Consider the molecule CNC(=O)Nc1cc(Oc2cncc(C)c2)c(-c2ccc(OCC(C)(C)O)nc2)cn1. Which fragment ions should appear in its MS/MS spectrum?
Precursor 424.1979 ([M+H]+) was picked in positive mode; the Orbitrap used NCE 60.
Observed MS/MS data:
# +++ (> 30 %)
55.054 [C4H7+]	295.120 [C16H15N4O2+]	321.099 [C17H13N4O3+]
# ++ (5–30 %)
92.049 [C6H6N+]	109.076	110.060 [C6H8NO+]	159.079	185.059	211.087 [C13H11N2O+]	250.098 [C15H12N3O+]	251.082	260.083 [C16H10N3O+]	278.093 [C16H12N3O2+]	293.104 [C16H13N4O2+]	294.112	375.147 [C21H19N4O3+]
